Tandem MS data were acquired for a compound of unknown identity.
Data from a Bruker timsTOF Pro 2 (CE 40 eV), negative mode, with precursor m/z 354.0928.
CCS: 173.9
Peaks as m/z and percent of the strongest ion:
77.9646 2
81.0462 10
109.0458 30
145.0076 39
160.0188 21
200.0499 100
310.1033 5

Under [M-H]-, neutral M equals 354.0928 + 1.0073 = 355.1001 Da.
Formula: C15H18FN3O4S, -0.4 ppm, RDBE 8 (one of 94 candidates at 10 ppm).
Formulas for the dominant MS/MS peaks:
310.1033 C14H17FN3O2S-, loss of carbon dioxide (CO2)
200.0499 C7H10N3O2S-, loss of C8H7FO2
160.0188 C4H6N3O2S-, loss of C11H11FO2
145.0076 C4H5N2O2S-, loss of C11H12FNO2
109.0458 C7H6F-, loss of C8H11N3O4S
81.0462 C4H5N2-, loss of C11H12FNO4S
With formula C15H18FN3O4S, the structure that explains the spectrum is CCC(Cc1ccc(F)cc1)NS(=O)(=O)c1c(C(=O)O)cnn1C.
